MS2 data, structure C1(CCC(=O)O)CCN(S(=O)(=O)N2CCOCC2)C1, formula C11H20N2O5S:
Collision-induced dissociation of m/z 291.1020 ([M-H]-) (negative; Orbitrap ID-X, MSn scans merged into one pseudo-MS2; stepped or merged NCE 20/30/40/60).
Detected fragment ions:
41.9983	6%
63.9622	19% (O2S-)
64.9700	24% (HO2S-)
70.0297	4% (C3H4NO-)
77.9653	11% (NO2S-)
78.9732	13% (HNO2S-)
79.9572	9% (O3S-)
91.9808	12% (CH2NO2S-)
95.0502	22% (C6H7O-)
124.0767	24% (C7H10NO-)
150.0226	8% (C4H8NO3S-)
165.0337	25% (C4H9N2O3S-)
203.0859	9% (C8H15N2O2S-)
204.0333	69% (C7H10NO4S-)
247.1117	4% (C10H19N2O3S-)
291.1015	100% (C11H19N2O5S-)
